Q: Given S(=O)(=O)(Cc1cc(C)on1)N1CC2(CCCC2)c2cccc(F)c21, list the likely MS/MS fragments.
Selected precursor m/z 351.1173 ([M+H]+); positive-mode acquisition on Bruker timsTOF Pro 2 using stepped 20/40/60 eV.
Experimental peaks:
DOMINANT (over 30%) | 148.056 [C9H7FN+] / 191.111
INTERMEDIATE (5 to 30%) | 128.052 / 204.118 / 267.149
MINOR (up to 5%) | 135.048 / 163.067 / 191.102
CCS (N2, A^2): 187.6
